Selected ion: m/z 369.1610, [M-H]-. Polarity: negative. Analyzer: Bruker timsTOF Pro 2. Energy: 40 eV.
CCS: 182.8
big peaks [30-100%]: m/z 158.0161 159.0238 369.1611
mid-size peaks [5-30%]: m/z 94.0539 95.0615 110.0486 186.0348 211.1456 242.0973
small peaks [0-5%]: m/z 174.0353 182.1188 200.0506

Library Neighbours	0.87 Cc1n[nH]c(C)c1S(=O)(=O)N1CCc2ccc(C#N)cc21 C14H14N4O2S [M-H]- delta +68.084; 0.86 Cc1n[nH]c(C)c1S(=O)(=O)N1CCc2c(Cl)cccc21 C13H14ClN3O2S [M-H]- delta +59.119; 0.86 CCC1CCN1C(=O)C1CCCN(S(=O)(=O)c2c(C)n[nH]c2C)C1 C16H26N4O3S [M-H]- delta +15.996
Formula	C16H26N4O4S
Fragments	242.0973 C10H16N3O2S-, 95.0615 C5H7N2-, 94.0539 C5H6N2-
Smiles	[nH]1nc(C)c(S(=O)(=O)N2CCCC(C(=O)NC3CCOCC3)C2)c1C
